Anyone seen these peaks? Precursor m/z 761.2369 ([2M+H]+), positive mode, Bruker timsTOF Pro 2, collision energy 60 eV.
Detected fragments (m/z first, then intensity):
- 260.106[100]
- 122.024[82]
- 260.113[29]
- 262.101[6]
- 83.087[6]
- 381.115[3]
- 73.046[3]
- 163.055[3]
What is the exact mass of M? 380.1154
The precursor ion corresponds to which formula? C32H41N8O10S2+
Determine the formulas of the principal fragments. 260.106 C10H18N3O3S+, 122.024 C6H4NO2+
Fragment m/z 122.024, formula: C6H4NO2+
Chemical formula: C16H20N4O5S
Total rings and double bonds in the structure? 9
What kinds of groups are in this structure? amide; sulfonamide; pyridine
SMILES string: Cc1noc(C)c1S(=O)(=O)N1CCCN(C(=O)c2ccc(O)nc2)CC1
What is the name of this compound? 5-{4-[(3,5-dimethyl-1,2-oxazol-4-yl)sulfonyl]-1,4-diazepane-1-carbonyl}pyridin-2-ol
